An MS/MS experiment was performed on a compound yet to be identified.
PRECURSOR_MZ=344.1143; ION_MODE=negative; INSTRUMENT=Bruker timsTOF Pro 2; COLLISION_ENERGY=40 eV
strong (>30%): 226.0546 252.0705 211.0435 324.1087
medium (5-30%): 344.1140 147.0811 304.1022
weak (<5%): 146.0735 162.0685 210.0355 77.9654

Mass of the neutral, [M-H]- basis: 344.1143 + 1.0073 = 345.1216 Da
Elemental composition C16H21F2NO3S (+1.6 ppm, RDBE 6), picked from 66 formulas within 10 ppm.
With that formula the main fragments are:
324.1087 C16H19FNO3S-, loss of hydrogen fluoride (FH)
252.0705 C12H14NO3S-, loss of C4H6F2
226.0546 C10H12NO3S-, loss of C6H8F2
211.0435 C10H11O3S-, loss of C6H9F2N
147.0811 C10H11O-, loss of C6H9F2NO2S
Annotated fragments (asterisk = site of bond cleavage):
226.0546 *NS(=O)(=O)c1ccc2c(c1)CC(C)(C)O2
211.0435 *S(=O)(=O)c1ccc2c(c1)CC(C)(C)O2
147.0811 *c1ccc2c(c1)CC(C)(C)O2
Pretty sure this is N-(3,3-difluorocyclohexyl)-2,2-dimethyl-2,3-dihydro-1-benzofuran-5-sulfonamide, C16H21F2NO3S, SMILES CC1(C)Cc2cc(S(=O)(=O)NC3CCCC(F)(F)C3)ccc2O1.
FYI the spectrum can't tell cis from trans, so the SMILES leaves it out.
